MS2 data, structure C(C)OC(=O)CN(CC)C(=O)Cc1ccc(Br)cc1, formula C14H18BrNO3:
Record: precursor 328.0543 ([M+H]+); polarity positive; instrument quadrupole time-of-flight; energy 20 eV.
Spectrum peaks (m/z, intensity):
strong (>30%): 132.1024
medium (5-30%): 168.9651 282.0122
weak (<5%): 254.0172 328.0555
CCS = 169.5
